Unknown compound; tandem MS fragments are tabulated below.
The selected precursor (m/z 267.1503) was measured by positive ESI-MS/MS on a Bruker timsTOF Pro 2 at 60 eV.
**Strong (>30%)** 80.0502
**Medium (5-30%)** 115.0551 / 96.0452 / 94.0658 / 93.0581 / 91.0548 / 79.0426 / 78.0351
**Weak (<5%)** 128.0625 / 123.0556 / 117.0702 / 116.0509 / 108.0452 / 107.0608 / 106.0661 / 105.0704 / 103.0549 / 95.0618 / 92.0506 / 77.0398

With [M+H]+ as the ion type, we get M = 267.1503 - 1.0073 = 266.1430.
14 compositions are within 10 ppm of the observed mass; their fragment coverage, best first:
C14H19FN2O2 -0.1 ppm, 100%
C17H18N2O +4.2 ppm, 100%
C14H22N2OS -8.5 ppm, 100%
Fragment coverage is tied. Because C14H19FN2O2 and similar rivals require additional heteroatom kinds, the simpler C17H18N2O is chosen (+4.2 ppm; RDBE 10).
What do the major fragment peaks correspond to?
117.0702 C9H9+, loss of C8H10N2O
115.0551 C9H7+, loss of C8H12N2O
96.0452 C5H6NO+, loss of C12H13N
94.0658 C6H8N+, loss of C11H11NO
93.0581 C6H7N+, loss of C11H12NO
91.0548 C7H7+, loss of C10H12N2O; benzyl/tropylium
80.0502 C5H6N+, loss of C12H13NO
79.0426 C5H5N+, loss of C12H14NO
78.0351 C5H4N+, loss of C12H15NO
Our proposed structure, O=C(c1ccncc1)N1CCC(c2ccccc2)CC1, matches the formula C17H18N2O.
